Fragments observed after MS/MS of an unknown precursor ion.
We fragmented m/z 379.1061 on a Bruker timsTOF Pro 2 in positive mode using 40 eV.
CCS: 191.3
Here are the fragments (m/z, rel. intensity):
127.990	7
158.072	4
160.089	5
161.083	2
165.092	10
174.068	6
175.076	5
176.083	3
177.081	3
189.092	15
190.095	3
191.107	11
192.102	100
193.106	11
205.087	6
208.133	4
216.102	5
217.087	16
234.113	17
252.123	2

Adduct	[M+H]+
Formula	C18H19ClN2O5
Smiles	COc1cc2c(cc1OC)C(CC(=O)O)N(C(=O)c1cc(Cl)c[nH]1)CC2
